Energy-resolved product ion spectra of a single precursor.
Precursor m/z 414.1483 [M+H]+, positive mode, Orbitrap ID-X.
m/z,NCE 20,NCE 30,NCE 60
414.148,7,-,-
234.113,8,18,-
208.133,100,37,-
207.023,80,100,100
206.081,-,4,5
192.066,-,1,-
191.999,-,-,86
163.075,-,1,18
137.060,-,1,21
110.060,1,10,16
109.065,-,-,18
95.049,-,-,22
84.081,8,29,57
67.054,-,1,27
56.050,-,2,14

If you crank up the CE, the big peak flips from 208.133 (C12H18NO2+) to 207.023 (C9H7N2O2S+).
1. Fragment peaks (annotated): 234.113 C13H16NO3+, 208.133 C12H18NO2+, 207.023 C9H7N2O2S+, 191.999 C8H4N2O2S+, 163.075 C10H11O2+, 137.060 C8H9O2+, 110.060 C6H8NO+, 109.065 C7H9O+
2. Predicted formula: C21H23N3O4S
3. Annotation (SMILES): COc1ccc(OC2CCN(C(=O)Nc3nc4c(OC)cccc4s3)CC2)cc1
4. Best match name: N-(4-methoxy-1,3-benzothiazol-2-yl)-4-(4-methoxyphenoxy)piperidine-1-carboxamide
